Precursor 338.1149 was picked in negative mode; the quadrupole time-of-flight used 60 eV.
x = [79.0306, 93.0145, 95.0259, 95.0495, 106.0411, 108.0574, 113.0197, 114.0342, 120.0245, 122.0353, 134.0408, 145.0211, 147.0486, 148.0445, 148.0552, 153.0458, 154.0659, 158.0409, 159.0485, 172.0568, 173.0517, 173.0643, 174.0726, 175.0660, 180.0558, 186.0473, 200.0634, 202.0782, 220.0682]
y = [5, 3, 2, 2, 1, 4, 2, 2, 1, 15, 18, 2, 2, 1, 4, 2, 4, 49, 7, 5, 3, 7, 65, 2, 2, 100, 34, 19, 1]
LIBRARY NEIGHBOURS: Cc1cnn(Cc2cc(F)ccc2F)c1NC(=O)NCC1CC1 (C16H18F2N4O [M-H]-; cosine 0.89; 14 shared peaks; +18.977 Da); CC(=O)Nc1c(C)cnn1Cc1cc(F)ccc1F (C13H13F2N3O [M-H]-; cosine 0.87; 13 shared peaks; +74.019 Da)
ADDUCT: [M-H]-
CANDIDATE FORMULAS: C18H23ClFNS (-0.6 ppm), C16H19F2N3OS (+1.4 ppm), C15H21ClF3NO2 (+2.6 ppm), C19H13N7 (-3.1 ppm), C18H20ClF2NO (+6.0 ppm); 64 CHNOPSFCl formulas within 10 ppm
FORMULA: C16H19F2N3OS
FRAGMENTS: 202.0782 C11H9FN3-, 200.0634 C11H7FN3-, 186.0473 C10H5FN3-, 174.0726 C11H9FN-, 122.0353 C5H4N3O-
SMILES: CCC(SC)C(=O)Nc1c(C)cnn1Cc1cc(F)ccc1F
